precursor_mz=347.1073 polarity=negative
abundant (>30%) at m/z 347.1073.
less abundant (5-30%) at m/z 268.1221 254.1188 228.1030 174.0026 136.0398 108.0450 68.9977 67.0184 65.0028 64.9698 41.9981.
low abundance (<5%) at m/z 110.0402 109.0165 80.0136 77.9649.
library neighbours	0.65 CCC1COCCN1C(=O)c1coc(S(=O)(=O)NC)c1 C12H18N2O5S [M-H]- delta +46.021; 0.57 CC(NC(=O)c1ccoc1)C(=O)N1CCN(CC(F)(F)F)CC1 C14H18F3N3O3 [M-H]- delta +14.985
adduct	[M-H]-
formula	C17H20N2O4S
fragments	254.1188 C16H16NO2-, 136.0398 C7H6NO2-, 67.0184 C4H3O-
diagnostic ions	41.9981 = cyanate
smiles	CNS(=O)(=O)c1cc(C(=O)N2CCC(c3ccccc3C)C2)co1
name	N-methyl-4-[3-(2-methylphenyl)pyrrolidine-1-carbonyl]furan-2-sulfonamide
instrument	Orbitrap ID-X
collision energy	merged NCE 20/30/45/60
